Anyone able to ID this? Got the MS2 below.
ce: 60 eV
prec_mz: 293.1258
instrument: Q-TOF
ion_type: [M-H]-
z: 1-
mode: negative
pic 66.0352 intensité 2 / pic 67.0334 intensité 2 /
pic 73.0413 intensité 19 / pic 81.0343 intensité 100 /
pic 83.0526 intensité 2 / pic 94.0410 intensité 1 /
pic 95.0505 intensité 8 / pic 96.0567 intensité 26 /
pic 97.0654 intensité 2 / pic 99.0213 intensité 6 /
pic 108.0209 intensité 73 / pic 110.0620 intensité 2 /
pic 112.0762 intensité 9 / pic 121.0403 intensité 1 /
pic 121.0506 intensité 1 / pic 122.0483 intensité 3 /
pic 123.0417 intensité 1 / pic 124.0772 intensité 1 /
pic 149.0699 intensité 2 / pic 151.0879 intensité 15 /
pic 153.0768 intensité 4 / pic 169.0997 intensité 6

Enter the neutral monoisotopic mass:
294.1328
Which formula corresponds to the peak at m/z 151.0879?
C8H11N2O-
What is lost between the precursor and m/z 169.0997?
C5H4N2O2
So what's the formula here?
C13H18N4O4
double_bond_equivalents:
7
Annotation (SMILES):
C1CCCC(=O)N(CC(=O)Nc2ccn(CC(=O)O)n2)C1
